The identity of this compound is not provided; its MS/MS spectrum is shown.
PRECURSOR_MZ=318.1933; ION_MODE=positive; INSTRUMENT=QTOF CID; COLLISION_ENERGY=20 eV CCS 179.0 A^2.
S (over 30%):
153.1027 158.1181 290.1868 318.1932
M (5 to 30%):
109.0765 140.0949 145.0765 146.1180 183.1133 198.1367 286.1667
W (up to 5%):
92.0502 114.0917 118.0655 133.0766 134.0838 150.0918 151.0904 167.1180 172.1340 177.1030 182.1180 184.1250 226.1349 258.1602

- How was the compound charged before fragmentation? [M+H]+
- Which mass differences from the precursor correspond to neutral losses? CH4O (methanol) to 286.1667
- what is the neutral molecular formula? C16H23N5O2
- Canonical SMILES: COCC1CC(OC)CN1Cc1cn(Cc2cccnc2)nn1
- What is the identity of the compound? 3-[(4-{[(2S,4R)-4-methoxy-2-(methoxymethyl)pyrrolidin-1-yl]methyl}-1H-1,2,3-triazol-1-yl)methyl]pyridine
